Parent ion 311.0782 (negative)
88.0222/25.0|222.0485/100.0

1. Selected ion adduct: [M-H]-
2. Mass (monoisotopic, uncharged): 312.0856
3. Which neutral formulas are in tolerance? C13H14F2N4OS (-0.5 ppm), C17H19Cl2F (+2.2 ppm), C8H18ClN6O3P (-3.8 ppm), C10H15F3N4O2S (-4.2 ppm), C15H15ClF2N2O (+4.4 ppm); 30 CHNOPSFCl formulas within 5 ppm
4. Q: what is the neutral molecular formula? C13H14F2N4OS
5. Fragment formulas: 222.0485 C10H6F2N3O-, 88.0222 C3H6NS-
6. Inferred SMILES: CC(C(N)=S)C(O)(Cn1cncn1)c1cc(F)ccc1F
7. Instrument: Orbitrap ID-X
8. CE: 20% (normalized)
